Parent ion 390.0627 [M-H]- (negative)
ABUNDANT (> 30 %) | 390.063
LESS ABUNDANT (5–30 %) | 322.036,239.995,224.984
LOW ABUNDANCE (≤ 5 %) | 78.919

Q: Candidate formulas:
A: C16H16F3NO5S (-0.4 ppm), C15H15F2NO9 (-3.9 ppm), C13H18ClN5O5S (-4.5 ppm), C10H12F2N9O4P (-4.6 ppm); 88 CHNOPSFCl formulas within 5 ppm
Q: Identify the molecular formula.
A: C16H16F3NO5S
Q: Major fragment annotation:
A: 322.036 C12H11F3NO4S-; 239.995 C7H5F3NO3S-; 224.984 C7H4F3O3S-
Q: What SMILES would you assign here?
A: O=S(=O)(NCC(O)(c1ccco1)C1CC1)c1ccc(OC(F)(F)F)cc1
Q: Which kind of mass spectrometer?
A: Orbitrap ID-X
Q: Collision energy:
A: NCE 20
